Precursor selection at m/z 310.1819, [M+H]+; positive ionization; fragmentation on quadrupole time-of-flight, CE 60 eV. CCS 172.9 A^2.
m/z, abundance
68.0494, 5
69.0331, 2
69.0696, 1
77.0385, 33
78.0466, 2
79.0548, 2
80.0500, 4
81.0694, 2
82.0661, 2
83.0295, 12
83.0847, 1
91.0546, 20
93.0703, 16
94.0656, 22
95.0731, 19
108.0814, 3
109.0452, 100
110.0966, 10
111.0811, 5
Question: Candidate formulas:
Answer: C17H24FNO3 (+1.9 ppm), C13H23N7S (+3.4 ppm), C12H25ClFN5O (+4.7 ppm); 20 CHNOPSFCl formulas within 10 ppm
Question: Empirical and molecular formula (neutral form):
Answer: C17H24FNO3
Question: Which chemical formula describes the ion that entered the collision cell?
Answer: C17H25FNO3+
Question: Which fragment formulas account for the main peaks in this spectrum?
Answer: 109.0452 C7H6F+, 95.0731 C6H9N+, 94.0656 C6H8N+, 91.0546 C7H7+, 77.0385 C6H5+
Question: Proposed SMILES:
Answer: CCOC1CC(O)(CNC(=O)Cc2cccc(F)c2)C1(C)C
Question: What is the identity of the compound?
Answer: N-[(3-ethoxy-1-hydroxy-2,2-dimethylcyclobutyl)methyl]-2-(3-fluorophenyl)acetamide
